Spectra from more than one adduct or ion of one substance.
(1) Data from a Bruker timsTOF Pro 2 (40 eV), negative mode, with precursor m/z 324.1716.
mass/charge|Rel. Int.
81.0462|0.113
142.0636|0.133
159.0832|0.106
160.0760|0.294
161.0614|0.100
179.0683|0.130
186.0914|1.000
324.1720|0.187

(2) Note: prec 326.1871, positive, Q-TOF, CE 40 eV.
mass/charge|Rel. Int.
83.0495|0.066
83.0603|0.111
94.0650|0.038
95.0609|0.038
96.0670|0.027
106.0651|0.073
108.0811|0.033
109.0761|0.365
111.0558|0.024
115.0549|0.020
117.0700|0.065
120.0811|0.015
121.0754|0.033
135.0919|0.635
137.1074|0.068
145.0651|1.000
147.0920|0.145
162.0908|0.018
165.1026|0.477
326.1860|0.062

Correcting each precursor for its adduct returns 325.1789 from 324.1716 as [M-H]-; 325.1798 from 326.1871 as [M+H]+.
- What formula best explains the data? C19H23N3O2
- Assign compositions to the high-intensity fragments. from the [M+H]+ precursor, 165.1026 C9H13N2O+, 147.0920 C9H11N2+, 145.0651 C10H9O+, 135.0919 C8H11N2+, 109.0761 C6H9N2+
- SMILES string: Cn1cncc1C1CC(NC(=O)c2ccc3c(c2)CCC3)CCO1
